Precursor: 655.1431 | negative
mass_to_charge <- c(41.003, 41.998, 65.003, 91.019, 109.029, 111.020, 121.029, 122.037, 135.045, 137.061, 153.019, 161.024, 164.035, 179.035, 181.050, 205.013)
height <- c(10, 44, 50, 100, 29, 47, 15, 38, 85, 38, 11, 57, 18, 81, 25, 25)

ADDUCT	[M-H]-
FORMULA	C30H28N2O15
FRAGMENTS	179.035 C9H7O4-, 161.024 C9H5O3-, 135.045 C8H7O2-, 91.019 C6H3O-, 65.003 C4HO-
SMILES	C=C(Oc1cc(C(=O)OCC2OC(n3ccc(=O)[nH]c3=O)C(OC(C)=O)C2OC(=O)c2c(C)cc(O)cc2OC)ccc1O)C(=O)O
INSTRUMENT	Orbitrap ID-X, MSn scans merged into one pseudo-MS2
COLLISION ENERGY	stepped or merged NCE 20/30/40/60
